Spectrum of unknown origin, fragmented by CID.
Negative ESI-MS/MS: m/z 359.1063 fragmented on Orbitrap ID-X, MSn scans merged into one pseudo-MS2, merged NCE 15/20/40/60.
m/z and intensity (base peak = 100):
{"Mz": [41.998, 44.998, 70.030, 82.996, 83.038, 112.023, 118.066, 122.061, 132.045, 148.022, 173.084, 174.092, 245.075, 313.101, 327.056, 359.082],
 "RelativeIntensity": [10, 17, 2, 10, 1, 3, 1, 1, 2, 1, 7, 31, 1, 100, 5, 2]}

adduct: [M+HCOO]-
neutral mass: 314.1089
precursor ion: C18H19N2O4S-
formula: C17H18N2O2S
smiles: O=C(Cc1ccc(NC(=O)C2CC2)cc1)NCc1cccs1
